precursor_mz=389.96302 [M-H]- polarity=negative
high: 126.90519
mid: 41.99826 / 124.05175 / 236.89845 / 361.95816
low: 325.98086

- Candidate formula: C11H11ClIN5O
- Main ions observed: 236.89845 C6H3ClI-; 126.90519 I-; 41.99826 CNO-
- Do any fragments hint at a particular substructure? 126.90519 = iodide; 41.99826 = cyanate
- Annotated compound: 2-chloro-5-iodo-N-(2-propyl-2H-tetrazol-5-yl)benzamide
- Which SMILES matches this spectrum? CCCn1nnc(NC(=O)c2cc(I)ccc2Cl)n1
- Instrument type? Orbitrap ID-X
- Energy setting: 20% (normalized)
